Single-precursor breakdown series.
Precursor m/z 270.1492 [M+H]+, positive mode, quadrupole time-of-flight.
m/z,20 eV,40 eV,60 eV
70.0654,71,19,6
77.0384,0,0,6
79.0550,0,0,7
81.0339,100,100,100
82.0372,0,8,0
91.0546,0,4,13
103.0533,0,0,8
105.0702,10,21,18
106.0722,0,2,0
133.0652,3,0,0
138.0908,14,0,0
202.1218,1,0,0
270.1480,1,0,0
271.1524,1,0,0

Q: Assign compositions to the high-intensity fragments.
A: 138.0908 C8H12NO+, 105.0702 C8H9+, 91.0546 C7H7+, 81.0339 C5H5O+, 70.0654 C4H8N+
Q: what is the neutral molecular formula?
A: C17H19NO2
Q: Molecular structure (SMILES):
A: C1CC1N(Cc1ccco1)C(=O)CCc1ccccc1
